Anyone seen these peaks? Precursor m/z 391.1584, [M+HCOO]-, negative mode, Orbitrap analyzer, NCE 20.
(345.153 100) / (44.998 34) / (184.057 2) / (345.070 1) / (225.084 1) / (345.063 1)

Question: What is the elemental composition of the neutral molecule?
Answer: C18H20F2N4O
Question: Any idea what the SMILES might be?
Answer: C1c2cc(C3CC3)nn2CCN1CC(=O)NCc1cc(F)cc(F)c1
